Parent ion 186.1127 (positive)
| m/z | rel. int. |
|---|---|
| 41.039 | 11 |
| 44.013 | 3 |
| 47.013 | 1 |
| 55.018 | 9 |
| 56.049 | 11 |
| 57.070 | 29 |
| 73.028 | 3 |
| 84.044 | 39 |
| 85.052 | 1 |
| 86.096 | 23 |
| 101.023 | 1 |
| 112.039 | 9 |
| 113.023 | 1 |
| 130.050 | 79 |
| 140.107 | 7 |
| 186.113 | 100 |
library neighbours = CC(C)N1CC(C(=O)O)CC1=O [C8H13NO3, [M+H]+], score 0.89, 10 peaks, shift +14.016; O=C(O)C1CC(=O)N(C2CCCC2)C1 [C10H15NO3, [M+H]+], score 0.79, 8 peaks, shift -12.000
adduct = [M+H]+
formula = C9H15NO3
fragments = 130.050 C5H8NO3+, 112.039 C5H6NO2+, 86.096 C5H12N+, 84.044 C4H6NO+, 57.070 C4H9+, 56.049 C3H6N+, 55.018 C3H3O+, 41.039 C3H5+
neutral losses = C4H8 (butene) to 130.050
diagnostic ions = 57.070 = butyl cation
smiles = CC(C)CN1CC(C(=O)O)CC1=O
instrument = Orbitrap ID-X, MSn scans merged into one pseudo-MS2
collision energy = merged NCE 20/30/40/60
